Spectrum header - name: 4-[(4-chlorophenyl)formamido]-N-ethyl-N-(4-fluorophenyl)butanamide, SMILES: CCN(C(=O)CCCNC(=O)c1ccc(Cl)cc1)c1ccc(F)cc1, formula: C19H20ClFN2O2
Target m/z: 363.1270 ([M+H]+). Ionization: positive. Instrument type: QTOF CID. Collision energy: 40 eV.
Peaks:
<ions>
  <Peak peak_mz="111.000" intensity="0.13" label="C6H4Cl+"/>
  <Peak peak_mz="138.035" intensity="0.09" label="C7H5FNO+"/>
  <Peak peak_mz="138.995" intensity="1.00"/>
  <Peak peak_mz="140.088" intensity="0.03" label="C8H11FN+"/>
  <Peak peak_mz="166.067" intensity="0.03" label="C9H9FNO+"/>
  <Peak peak_mz="207.130" intensity="0.02"/>
  <Peak peak_mz="208.114" intensity="0.20" label="C12H15FNO+"/>
</ions>
CCS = 188.5
